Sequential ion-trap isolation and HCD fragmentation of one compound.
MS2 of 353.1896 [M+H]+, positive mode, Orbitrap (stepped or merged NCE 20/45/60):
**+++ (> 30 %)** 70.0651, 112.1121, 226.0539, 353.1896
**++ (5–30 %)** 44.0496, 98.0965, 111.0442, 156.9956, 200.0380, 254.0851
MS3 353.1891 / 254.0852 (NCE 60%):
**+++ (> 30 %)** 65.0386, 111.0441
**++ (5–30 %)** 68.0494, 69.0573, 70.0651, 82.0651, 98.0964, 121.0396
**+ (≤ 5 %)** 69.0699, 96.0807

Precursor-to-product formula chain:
C18H29N2O3S+, minus C6H13N gives C12H16NO3S+
Formula: C18H28N2O3S
Smiles: N1(S(=O)(=O)c2cccc(O)c2)CCCC1CCN1CCC(C)CC1
